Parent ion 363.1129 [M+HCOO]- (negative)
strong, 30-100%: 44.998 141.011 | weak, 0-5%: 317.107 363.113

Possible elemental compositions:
C15H15F5N2 (-2.6 ppm), C17H19ClN2O2 (+3.7 ppm), C12H24F2O3S2 (+3.8 ppm); 27 CHNOPSFCl formulas within 5 ppm
Identify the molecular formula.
C17H19ClN2O2
Identify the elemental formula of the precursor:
C18H20ClN2O4-
Note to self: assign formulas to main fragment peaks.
141.011 C7H6ClO-
Product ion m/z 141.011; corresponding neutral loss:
C11H14N2O3
Report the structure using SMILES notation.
O=C(CCCOc1ccc(Cl)cc1C)NCc1cccnc1
Which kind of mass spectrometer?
Orbitrap ID-X
Collision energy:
NCE 15
